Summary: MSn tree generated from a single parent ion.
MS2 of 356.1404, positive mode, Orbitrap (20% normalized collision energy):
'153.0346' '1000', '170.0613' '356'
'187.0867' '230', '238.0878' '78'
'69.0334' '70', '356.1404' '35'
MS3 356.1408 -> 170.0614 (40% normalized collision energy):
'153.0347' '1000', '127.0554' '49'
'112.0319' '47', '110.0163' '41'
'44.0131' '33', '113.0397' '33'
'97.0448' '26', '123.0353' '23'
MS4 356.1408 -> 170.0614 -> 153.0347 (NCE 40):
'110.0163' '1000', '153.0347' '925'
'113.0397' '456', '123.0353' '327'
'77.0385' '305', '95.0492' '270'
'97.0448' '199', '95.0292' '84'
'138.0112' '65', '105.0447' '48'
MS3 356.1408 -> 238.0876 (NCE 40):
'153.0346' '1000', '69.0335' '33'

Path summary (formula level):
C19H19FN3O3+ -(C11H10N2O)-> C8H9FNO2+ -(H3N)-> C8H6FO2+
{"adduct": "[M+H]+", "formula": "C19H18FN3O3", "smiles": "COc1ccc(C(=O)NCC(C)c2nc(-c3ccccc3)no2)c(F)c1"}
